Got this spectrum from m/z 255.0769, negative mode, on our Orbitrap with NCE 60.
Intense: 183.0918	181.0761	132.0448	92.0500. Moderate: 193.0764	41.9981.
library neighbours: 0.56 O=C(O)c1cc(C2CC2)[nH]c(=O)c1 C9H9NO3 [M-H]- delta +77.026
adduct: [M-H]-
neutral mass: 256.0848
candidate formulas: C10H16F3O2P (+0.7 ppm), C9H13ClN6O (+0.9 ppm), C12H14F2N2S (-1.6 ppm), C14H12N2O3 (-2.4 ppm), C14H15ClF2 (+4.5 ppm); 11 CHNOPSFCl formulas within 5 ppm
formula: C14H12N2O3
fragments: 193.0764 C13H9N2-; 183.0918 C12H11N2-; 181.0761 C12H9N2-; 132.0448 C8H6NO-; 92.0500 C6H6N-
groups: carboxylic acid, amide, benzene ring, pyridine
smiles: Cc1cccc(C(=O)O)c1NC(=O)c1ccncc1
